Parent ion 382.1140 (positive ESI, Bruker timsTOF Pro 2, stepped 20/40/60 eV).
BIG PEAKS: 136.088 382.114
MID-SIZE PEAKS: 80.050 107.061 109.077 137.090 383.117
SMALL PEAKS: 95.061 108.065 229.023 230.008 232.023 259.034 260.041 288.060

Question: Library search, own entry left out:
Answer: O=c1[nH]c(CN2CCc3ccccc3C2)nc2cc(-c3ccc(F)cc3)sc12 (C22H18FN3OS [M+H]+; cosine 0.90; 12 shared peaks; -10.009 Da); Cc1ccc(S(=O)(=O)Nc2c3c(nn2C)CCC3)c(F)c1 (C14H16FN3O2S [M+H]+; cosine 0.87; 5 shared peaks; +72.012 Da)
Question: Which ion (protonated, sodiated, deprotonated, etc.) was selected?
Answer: [M+H]+
Question: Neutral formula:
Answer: C19H16FN5OS
Question: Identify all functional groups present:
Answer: tertiary amine; benzene ring; thiophene; pyrazole; pyrimidine; aryl fluoride
Question: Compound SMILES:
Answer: C(c1nc2cc(-c3ccc(F)cc3)sc2c(=O)[nH]1)N1CCc2cn[nH]c2C1
